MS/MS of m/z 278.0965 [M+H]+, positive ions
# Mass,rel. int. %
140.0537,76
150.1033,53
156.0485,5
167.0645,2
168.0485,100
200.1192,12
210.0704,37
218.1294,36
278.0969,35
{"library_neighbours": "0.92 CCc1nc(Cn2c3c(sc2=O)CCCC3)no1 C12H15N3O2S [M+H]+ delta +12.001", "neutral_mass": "277.0885", "candidate_formulas": "C13H12F5N (+0.8 ppm), C13H15N3O2S (+2.6 ppm), C10H13F6NO (-3.3 ppm); 31 CHNOPSFCl formulas within 10 ppm", "formula": "C13H15N3O2S", "fragments": "210.0704 C9H12N3OS+, 168.0485 C8H10NOS+, 140.0537 C7H10NS+", "smiles": "O=c1sc2c(n1Cc1noc(C3CC3)n1)CCCC2", "name": "3-[(5-cyclopropyl-1,2,4-oxadiazol-3-yl)methyl]-2,3,4,5,6,7-hexahydro-1,3-benzothiazol-2-one", "instrument": "Bruker timsTOF Pro 2", "collision_energy": "20 eV", "ccs": "160.1"}
